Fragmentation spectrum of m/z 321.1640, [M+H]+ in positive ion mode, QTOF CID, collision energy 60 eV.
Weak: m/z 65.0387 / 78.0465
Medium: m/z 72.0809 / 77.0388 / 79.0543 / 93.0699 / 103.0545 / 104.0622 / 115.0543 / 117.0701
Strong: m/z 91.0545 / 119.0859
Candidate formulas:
C17H24N2O2S (+2.7 ppm), C9H20F4N6O2 (-5.2 ppm), C19H25ClO2 (+7.5 ppm), C10H21FN8OS (+7.5 ppm); 35 CHNOPSFCl formulas within 10 ppm
So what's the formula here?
C17H24N2O2S
What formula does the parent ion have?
C17H25N2O2S+
Which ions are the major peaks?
119.0859 C9H11+, 104.0622 C8H8+, 91.0545 C7H7+
Proposed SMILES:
Cc1ccc(C)c(CSCC(=O)NCC(=O)N2CCCC2)c1
